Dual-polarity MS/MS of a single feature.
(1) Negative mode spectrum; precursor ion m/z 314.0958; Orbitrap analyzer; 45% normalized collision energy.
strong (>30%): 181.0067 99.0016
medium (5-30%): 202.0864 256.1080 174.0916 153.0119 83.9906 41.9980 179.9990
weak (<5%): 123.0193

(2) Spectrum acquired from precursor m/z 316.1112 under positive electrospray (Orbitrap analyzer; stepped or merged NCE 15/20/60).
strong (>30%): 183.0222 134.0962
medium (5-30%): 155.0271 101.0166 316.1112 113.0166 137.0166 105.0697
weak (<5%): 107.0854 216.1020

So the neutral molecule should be 315.1031 from 314.0958 as [M-H]-; 315.1039 from 316.1112 as [M+H]+.
Composition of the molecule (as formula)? C16H17N3O2S. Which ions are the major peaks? from the [M+H]+ precursor, 183.0222 C7H7N2O2S+, 155.0271 C6H7N2OS+, 134.0962 C9H12N+, 113.0166 C4H5N2S+, 101.0166 C3H5N2S+. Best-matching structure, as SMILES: c1c(C)cc(C)cc1N1CC(C(=O)Nc2nccs2)CC1=O.
